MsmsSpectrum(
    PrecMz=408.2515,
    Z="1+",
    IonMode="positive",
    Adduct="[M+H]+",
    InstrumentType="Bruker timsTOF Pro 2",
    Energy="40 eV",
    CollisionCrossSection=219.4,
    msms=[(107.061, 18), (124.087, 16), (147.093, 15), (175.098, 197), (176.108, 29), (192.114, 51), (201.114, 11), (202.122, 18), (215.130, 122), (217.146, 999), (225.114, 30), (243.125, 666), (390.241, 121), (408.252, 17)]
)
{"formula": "C22H29N7O", "precursor_ion": "C22H30N7O+", "fragments": "390.241 C22H28N7+, 243.125 C13H15N4O+, 225.114 C13H13N4+, 217.146 C12H17N4+, 215.130 C12H15N4+, 192.114 C10H14N3O+, 175.098 C9H11N4+", "neutral_losses": "H2O (water) to 390.241", "name": "N-(5-cyclohexyl-1H-pyrazol-3-yl)-1-(4,6-dimethylpyrimidin-2-yl)-3-(propan-2-yl)-1H-pyrazole-4-carboxamide", "smiles": "Cc1cc(C)nc(-n2cc(C(=O)Nc3cc(C4CCCCC4)[nH]n3)c(C(C)C)n2)n1"}
